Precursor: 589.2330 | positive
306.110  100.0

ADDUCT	[2M+Na]+
FORMULA	C17H17NO3
FRAGMENTS	306.110 C17H17NNaO3+
INSTRUMENT	Bruker timsTOF Pro 2
COLLISION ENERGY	20/40/60 eV combined
CCS	234.1
